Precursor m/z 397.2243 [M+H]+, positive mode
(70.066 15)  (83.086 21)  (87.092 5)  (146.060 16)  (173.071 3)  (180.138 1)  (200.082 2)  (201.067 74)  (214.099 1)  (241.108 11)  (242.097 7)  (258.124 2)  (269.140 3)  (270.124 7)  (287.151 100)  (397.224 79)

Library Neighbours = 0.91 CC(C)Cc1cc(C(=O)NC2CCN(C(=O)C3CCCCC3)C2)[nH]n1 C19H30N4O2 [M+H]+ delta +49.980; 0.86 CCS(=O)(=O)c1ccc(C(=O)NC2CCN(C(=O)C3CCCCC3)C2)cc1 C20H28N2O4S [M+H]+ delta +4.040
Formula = C22H28N4O3
Precursor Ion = C22H29N4O3+
Smiles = COc1ccc(-c2cc(C(=O)NC3CCN(C(=O)C4CCCCC4)C3)[nH]n2)cc1
Instrument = Bruker timsTOF Pro 2
Collision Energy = stepped 20/40/60 eV
Ccs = 208.3
